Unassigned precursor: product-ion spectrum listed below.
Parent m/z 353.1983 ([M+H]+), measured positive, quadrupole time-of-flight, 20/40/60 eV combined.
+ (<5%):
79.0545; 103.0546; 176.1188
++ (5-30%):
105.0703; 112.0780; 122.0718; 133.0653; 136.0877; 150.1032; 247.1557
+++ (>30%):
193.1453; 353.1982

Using [M+H]+, the arithmetic 353.1983 - 1.0073 gives 352.1910 Da for M.
At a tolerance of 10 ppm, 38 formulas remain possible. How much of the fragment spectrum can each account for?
C17H25FN4O3 -0.1 ppm, 96%
C20H24N4O2 +3.1 ppm, 96%
C15H25ClN8 +5.5 ppm, 96%
C17H28N4O2S -6.5 ppm, 96%
Peak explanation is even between C20H24N4O2 and C15H25ClN8. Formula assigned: C20H24N4O2 (+3.1 ppm, RDBE 11).
Going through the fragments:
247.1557 C13H19N4O+, loss of C7H6O
193.1453 C10H17N4+, loss of C10H8O2
150.1032 C8H12N3+, loss of C12H13NO2
133.0653 C9H9O+, loss of C11H16N4O
105.0703 C8H9+, loss of C12H16N4O2
Which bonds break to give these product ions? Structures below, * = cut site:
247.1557 *CC(*)C(=O)N1CCCN(c2ccc(C)nn2)CC1
193.1453 *N1CCCN(c2ccc(C)nn2)CC1
133.0653 *C1CCc2ccccc2O1
105.0703 *CCc1ccccc1*
The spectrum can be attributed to 1-(3,4-dihydro-2H-1-benzopyran-2-carbonyl)-4-(6-methylpyridazin-3-yl)-1,4-diazepane, C20H24N4O2, C1CN(C(=O)C2CCc3ccccc3O2)CCN(c2ccc(C)nn2)C1.
Stereoisomers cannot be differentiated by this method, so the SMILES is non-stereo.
